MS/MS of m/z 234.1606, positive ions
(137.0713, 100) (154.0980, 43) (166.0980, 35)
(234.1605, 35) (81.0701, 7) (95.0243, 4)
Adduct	[M+H-CH3OH]+
Candidate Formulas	C7H23N9S (-0.7 ppm), C14H23N3O2 (+1.9 ppm), C12H28NO3P (-4.3 ppm), C13H28ClNO2 (-5.0 ppm); 7 CHNOPSFCl formulas within 10 ppm
Formula	C14H23N3O2
Fragments	166.0980 C8H12N3O+, 154.0980 C7H12N3O+, 137.0713 C7H9N2O+, 95.0243 C4H3N2O+, 81.0701 C6H9+
Groups	amide; methoxy; pyrazole
Smiles	COC1(CCNC(=O)c2ccn(C(C)C)n2)CCC1
Instrument	Bruker timsTOF Pro 2
Collision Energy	20 eV
Ccs	156.1
